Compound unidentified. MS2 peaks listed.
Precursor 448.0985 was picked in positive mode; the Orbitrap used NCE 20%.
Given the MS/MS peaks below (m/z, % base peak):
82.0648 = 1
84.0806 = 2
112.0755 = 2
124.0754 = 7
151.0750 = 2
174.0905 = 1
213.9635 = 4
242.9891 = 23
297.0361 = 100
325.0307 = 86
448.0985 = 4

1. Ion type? [M+H]+
2. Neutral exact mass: 447.0923
3. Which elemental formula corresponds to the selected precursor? C20H22N3O5S2+
4. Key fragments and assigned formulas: 325.0307 C13H13N2O4S2+, 297.0361 C12H13N2O3S2+, 242.9891 C8H7N2O3S2+, 213.9635 C7H4NO3S2+, 124.0754 C7H10NO+
5. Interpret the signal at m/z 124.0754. C7H10NO+
6. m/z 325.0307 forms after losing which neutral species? C7H9NO
7. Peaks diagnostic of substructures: 84.0806 = tetrahydropyridinium (piperidine type)
8. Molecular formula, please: C20H21N3O5S2
9. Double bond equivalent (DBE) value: 12
10. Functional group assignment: amide, methoxy, sulfonamide, benzene ring, piperidine, thiazole
11. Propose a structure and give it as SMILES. COc1cccc(NC(=O)C2CCN(S(=O)(=O)c3ccc4[nH]c(=O)sc4c3)CC2)c1
